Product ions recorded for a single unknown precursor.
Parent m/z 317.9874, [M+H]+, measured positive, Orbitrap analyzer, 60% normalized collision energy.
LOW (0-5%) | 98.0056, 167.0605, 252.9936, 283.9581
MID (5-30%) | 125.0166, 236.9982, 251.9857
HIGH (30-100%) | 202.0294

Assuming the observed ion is [M+H]+, M is 317.9874 - 1.0073 = 316.9801 Da.
32 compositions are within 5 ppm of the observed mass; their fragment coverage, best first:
C11H9Cl2N3O2S +2.7 ppm, 100%
C10H9ClN3O3PS +3.3 ppm, 98%
C7H10ClFN3O4PS -0.3 ppm, 96%
C8H12ClNO6S2 +2.1 ppm, 93%
Since C11H9Cl2N3O2S explains more fragment intensity than any rival, it was chosen (+2.7 ppm, RDBE 8).
Taking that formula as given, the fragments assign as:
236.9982 C11H7Cl2N2+, loss of H3NO2S
202.0294 C11H7ClN2+, loss of ClH3NO2S
Assign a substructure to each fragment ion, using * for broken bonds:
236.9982 *c1cnccc1Nc1ccc(Cl)c(Cl)c1
Result: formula C11H9Cl2N3O2S, SMILES NS(=O)(=O)c1cnccc1Nc1ccc(Cl)c(Cl)c1
